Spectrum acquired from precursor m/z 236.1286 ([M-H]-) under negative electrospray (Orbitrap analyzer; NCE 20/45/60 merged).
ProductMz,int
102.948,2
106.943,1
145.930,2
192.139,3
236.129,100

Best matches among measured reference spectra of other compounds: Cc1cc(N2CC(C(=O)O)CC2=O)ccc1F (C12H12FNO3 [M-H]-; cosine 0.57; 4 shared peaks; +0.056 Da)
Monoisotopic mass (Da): 237.1365
Possible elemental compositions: C8H20ClN5O (+1.0 ppm), C11H21F2NS (-1.7 ppm), C7H20N5O2P (+1.7 ppm), C13H19NO3 (-2.6 ppm), C6H16FN7O2 (+3.9 ppm)
Suggest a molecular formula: C13H19NO3
Formula, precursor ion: C13H18NO3-
Annotation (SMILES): O=C(O)CNC(=O)C12CC3CC(CC(C3)C1)C2
